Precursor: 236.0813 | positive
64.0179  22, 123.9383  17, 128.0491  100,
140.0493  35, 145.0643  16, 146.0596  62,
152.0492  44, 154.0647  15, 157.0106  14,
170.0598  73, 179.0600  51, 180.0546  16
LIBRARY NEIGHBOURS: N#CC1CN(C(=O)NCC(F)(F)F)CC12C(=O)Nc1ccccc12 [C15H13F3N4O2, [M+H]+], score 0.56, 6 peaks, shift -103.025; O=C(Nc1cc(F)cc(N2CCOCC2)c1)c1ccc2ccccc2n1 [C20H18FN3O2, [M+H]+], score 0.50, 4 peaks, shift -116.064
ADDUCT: [M+H-H2O]+
FORMULA: C14H11N3O2
SMILES: Cn1nc(C(=O)O)c2c(-c3ccccc3)ccnc21
NAME: 1-methyl-4-phenyl-1H-pyrazolo[3,4-b]pyridine-3-carboxylic acid
INSTRUMENT: Orbitrap ID-X
COLLISION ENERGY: NCE 60%
